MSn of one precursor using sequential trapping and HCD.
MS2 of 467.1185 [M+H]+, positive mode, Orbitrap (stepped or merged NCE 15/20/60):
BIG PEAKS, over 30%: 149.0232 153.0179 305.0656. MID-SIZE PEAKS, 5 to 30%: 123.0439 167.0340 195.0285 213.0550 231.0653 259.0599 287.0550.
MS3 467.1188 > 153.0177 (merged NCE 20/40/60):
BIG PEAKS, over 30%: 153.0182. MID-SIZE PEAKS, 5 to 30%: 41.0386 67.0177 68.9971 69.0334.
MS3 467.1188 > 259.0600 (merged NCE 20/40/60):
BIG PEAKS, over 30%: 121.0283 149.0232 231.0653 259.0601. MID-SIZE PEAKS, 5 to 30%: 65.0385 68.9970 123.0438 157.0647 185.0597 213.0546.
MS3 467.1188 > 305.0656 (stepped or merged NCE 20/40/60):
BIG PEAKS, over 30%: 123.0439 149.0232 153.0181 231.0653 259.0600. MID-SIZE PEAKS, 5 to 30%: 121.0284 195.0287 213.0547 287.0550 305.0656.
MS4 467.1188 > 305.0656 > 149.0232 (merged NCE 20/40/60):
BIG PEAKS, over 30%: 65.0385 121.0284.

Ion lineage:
C21H23O12+ -(C14H18O8)-> C7H5O4+
C21H23O12+ -(C7H12O7)-> C14H11O5+
C21H23O12+ -(C6H10O5)-> C15H13O7+ -(C7H8O4)-> C8H5O3+
Formula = C21H22O12
Np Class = Shikimates and Phenylpropanoids > Flavonoids > Dihydroflavonols
Smiles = O=C1c2c(O)cc(OC3OC(CO)C(O)C(O)C3O)cc2OC(c2ccc(O)c(O)c2)C1O
Name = Taxifolin 7-glucoside
